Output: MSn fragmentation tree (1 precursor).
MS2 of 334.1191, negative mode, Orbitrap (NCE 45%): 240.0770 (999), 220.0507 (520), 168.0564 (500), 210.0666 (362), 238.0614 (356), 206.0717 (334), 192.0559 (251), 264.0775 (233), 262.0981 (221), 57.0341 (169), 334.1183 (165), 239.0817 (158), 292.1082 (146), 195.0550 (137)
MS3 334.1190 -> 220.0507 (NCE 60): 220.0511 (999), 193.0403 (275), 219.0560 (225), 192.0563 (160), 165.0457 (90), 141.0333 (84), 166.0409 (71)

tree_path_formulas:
C19H16N3O3- -(C6H10O2)-> C13H6N3O-
{"adduct": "[M-H]-", "formula": "C19H17N3O3", "smiles": "Cc1ccc(CNc2ncnc3ccc(-c4ccc(CO)o4)cc23)o1"}
